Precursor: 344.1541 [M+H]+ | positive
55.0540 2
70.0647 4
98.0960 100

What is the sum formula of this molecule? C17H21N5OS
Identify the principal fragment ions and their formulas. 98.0960 C6H12N+, 70.0647 C4H8N+
Putative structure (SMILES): CCOc1ccc(-c2nn3c(CN4CCCCC4)nnc3s2)cc1
MS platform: Orbitrap ID-X
Which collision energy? NCE 60%
